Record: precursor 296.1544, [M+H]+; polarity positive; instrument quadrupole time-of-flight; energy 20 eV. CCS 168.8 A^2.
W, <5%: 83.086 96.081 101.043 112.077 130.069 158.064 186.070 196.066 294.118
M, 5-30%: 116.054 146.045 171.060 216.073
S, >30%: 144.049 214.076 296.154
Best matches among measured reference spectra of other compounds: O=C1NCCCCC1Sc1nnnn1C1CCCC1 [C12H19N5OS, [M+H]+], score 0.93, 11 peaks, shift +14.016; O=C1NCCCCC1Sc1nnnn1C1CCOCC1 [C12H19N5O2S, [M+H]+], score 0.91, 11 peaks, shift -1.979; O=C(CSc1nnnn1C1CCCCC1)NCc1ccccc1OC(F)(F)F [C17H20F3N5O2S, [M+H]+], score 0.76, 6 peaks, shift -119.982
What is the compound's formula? C13H21N5OS
Assigned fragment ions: 214.076 C7H12N5OS+, 144.049 C6H10NOS+, 116.054 C5H10NS+, 101.043 C5H9S+
Predicted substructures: lactam, thioether
Proper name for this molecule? 3-[(1-cyclohexyl-1H-1,2,3,4-tetrazol-5-yl)sulfanyl]azepan-2-one
Structure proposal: O=C1NCCCCC1Sc1nnnn1C1CCCCC1
